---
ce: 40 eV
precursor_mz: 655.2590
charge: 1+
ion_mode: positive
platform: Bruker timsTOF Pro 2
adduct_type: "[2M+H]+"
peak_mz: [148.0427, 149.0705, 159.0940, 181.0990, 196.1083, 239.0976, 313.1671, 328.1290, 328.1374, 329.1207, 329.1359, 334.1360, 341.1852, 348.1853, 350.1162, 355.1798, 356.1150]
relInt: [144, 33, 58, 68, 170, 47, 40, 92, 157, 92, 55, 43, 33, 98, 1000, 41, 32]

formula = C14H21N3O4S
fragments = 149.0705 C8H9N2O+; 148.0427 C5H10NO2S+
smiles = COc1ncc(C)cc1NC(=O)CC1CS(=O)(=O)CCN1C
